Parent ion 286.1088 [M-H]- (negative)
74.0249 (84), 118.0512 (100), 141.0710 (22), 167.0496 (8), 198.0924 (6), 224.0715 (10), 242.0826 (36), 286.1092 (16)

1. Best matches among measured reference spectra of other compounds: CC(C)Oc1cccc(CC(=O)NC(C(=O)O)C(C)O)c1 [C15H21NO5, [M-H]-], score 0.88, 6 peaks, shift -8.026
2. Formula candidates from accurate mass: C16H17NO4 (+1.1 ppm), C14H22FNS2 (-5.9 ppm), C9H22FN3O2S2 (+8.1 ppm); 31 CHNOPSFCl formulas within 10 ppm
3. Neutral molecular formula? C16H17NO4
4. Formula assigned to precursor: C16H16NO4-
5. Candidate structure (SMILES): CC(O)C(NC(=O)Cc1cccc2ccccc12)C(=O)O
6. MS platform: Bruker timsTOF Pro 2
7. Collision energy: 20/40/60 eV combined
8. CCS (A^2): 171.2
